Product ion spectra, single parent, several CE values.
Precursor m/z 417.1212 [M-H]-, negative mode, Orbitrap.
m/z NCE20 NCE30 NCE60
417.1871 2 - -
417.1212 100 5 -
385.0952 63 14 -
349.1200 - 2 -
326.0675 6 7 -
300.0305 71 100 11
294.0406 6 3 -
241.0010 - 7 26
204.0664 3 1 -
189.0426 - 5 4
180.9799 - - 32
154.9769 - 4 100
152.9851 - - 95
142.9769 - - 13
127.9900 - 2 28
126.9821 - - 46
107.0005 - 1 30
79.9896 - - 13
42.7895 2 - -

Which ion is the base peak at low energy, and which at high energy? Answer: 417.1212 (C21H22ClN2O5-) and 154.9769 (C6H2ClNO2-), respectively.
Q: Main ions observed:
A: 385.0952 C20H18ClN2O4-, 241.0010 C9H6ClN2O4-, 180.9799 C7H2ClN2O2-, 154.9769 C6H2ClNO2-, 152.9851 C6H2ClN2O-, 127.9900 C5H3ClNO-, 126.9821 C5H2ClNO-
Q: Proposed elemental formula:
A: C21H23ClN2O5
Q: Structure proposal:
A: COC(=O)C(Cc1ccccc1)NC(=O)c1cnc(OC2CCOCC2)c(Cl)c1
